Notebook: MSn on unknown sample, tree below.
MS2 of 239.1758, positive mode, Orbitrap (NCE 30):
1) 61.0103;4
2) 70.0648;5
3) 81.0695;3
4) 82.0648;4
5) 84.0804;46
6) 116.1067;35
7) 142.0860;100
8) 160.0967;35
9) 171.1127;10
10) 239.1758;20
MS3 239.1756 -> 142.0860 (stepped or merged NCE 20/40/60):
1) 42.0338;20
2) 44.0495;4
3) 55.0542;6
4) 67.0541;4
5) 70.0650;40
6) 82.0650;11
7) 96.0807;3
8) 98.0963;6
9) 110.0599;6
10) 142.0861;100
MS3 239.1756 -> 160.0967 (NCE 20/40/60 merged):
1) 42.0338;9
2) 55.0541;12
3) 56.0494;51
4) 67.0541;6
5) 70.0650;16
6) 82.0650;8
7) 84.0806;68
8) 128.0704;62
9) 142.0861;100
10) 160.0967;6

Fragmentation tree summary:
C13H23N2O2+ -(C6H11N)-> C7H12NO2+
{"adduct": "[M+H-H2O]+", "formula": "C13H24N2O3", "smiles": "OC1(CCNC(=O)N2CCCC(OC)C2)CCC1", "name": "N-[2-(1-hydroxycyclobutyl)ethyl]-3-methoxypiperidine-1-carboxamide"}
